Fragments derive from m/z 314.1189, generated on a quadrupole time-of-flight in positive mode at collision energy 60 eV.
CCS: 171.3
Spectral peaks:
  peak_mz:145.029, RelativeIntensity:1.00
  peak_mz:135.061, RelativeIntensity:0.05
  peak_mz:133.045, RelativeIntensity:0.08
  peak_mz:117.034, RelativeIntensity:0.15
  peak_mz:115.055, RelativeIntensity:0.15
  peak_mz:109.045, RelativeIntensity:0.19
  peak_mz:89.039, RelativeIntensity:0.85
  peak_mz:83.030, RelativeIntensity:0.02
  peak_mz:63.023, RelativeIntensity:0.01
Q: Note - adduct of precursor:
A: [M+H]+
Q: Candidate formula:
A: C18H16FNO3
Q: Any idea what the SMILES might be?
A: O=C(NCC(CO)c1ccc(F)cc1)c1coc2ccccc12
Q: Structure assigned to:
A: N-[2-(4-fluorophenyl)-3-hydroxypropyl]-1-benzofuran-3-carboxamide
